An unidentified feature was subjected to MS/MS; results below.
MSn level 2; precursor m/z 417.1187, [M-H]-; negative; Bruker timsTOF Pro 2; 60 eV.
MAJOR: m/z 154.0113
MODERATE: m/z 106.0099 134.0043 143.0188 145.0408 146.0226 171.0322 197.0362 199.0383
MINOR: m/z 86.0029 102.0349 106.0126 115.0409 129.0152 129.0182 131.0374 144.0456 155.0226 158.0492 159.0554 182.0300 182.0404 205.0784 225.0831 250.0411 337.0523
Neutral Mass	418.1253
Precursor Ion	C20H16F3N4O3-
Fragments	197.0362 C11H5N2O2-; 154.0113 C7H2F2NO-; 146.0226 C6H3F3N-
Formula	C20H17F3N4O3
Smiles	CCCN(CC(=O)Nc1ccc(F)c(F)c1F)C(=O)c1n[nH]c(=O)c2ccccc12
